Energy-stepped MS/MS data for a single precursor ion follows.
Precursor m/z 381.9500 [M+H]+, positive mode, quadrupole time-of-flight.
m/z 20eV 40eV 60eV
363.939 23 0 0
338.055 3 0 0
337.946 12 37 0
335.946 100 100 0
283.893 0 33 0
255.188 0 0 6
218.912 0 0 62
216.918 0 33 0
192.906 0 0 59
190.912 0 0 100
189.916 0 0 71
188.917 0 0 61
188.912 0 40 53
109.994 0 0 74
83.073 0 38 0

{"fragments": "363.939 C12H12BrClNO3S+; 335.946 C11H12BrClNO2S+; 218.912 C6H4BrO2S+; 83.073 C5H9N+", "formula": "C12H13BrClNO4S", "smiles": "O=C(O)C1CCCN(S(=O)(=O)c2cccc(Br)c2Cl)C1"}
